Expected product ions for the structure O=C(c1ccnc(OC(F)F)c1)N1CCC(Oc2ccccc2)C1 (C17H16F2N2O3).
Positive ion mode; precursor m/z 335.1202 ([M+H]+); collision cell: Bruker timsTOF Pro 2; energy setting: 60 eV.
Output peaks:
above 30% of base peak: 96.0247	115.0547	141.0576	142.0649	144.0259
5-30%: 76.0181	89.0200	97.0086	101.0198	116.0310	122.0238	124.0199	170.0598	171.0672	172.0209
Collision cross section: 175.8
